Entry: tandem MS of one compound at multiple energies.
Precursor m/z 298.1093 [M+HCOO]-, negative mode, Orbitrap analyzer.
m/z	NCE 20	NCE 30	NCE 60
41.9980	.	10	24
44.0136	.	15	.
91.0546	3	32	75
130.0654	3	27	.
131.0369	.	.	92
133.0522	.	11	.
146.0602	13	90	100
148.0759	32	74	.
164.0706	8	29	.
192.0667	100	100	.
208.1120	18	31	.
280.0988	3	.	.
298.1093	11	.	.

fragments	208.1120 C15H14N-, 164.0706 C9H10NO2-, 148.0759 C9H10NO-, 133.0522 C8H7NO-, 130.0654 C9H8N-, 44.0136 CH2NO-, 41.9980 CNO-
formula	C16H15NO2
smiles	O=C1CNC(c2ccccc2)C(c2ccccc2)O1
